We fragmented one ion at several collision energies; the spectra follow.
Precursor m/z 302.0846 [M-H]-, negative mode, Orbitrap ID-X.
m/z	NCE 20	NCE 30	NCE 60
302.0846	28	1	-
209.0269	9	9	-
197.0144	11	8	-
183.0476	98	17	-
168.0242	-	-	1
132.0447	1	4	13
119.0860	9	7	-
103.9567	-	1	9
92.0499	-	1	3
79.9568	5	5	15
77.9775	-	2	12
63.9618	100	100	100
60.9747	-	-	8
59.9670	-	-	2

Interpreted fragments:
197.0144 C8H7NO3S-, 183.0476 C9H11O2S-, 79.9568 O3S-, 77.9775 CH2O2S-, 63.9618 O2S-
Proposed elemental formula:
C16H17NO3S
Elucidated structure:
Cc1ccc(CS(=O)(=O)CC(=O)Nc2ccccc2)cc1
